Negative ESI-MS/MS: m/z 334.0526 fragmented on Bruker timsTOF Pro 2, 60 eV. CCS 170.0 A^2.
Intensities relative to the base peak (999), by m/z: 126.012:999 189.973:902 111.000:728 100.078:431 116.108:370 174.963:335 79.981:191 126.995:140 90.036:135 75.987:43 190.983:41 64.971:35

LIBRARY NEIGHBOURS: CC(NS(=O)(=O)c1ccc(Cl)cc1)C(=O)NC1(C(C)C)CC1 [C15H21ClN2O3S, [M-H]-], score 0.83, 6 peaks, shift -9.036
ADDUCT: [M-H]-
CANDIDATE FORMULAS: C13H18ClNO5S (+1.4 ppm), C7H13F4N7S2 (-3.3 ppm), C13H12F3NO6 (-5.4 ppm), C17H10ClN5O (+7.4 ppm), C14H16F3NOS2 (-8.0 ppm); 91 CHNOPSFCl formulas within 10 ppm
FORMULA: C13H18ClNO5S
FRAGMENTS: 189.973 C6H5ClNO2S-, 174.963 C6H4ClO2S-, 116.108 C6H14NO-, 111.000 C6H4Cl-, 100.078 C5H10NO-
SMILES: CC(C)C(C)(O)CNS(=O)(=O)c1cc(Cl)cc(C(=O)O)c1
